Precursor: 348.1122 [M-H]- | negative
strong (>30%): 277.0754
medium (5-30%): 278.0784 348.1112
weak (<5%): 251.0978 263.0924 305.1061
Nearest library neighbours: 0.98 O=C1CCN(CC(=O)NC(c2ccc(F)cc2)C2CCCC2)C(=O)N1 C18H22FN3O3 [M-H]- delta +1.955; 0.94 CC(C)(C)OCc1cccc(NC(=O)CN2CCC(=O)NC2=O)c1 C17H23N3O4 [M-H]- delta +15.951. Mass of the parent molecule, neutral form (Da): 349.1193. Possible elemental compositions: C17H20ClN3O3 (+0.5 ppm), C10H26Cl2N5O2P (-1.8 ppm), C14H19F3N3O2P (+8.0 ppm); 79 CHNOPSFCl formulas within 10 ppm. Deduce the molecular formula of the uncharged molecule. C17H20ClN3O3. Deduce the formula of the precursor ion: C17H19ClN3O3-. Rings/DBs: 9. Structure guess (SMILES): O=C1CCN(CC(=O)NC2(c3ccc(Cl)cc3)CCCC2)C(=O)N1. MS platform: Bruker timsTOF Pro 2. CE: 20/40/60 eV combined. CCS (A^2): 182.9.
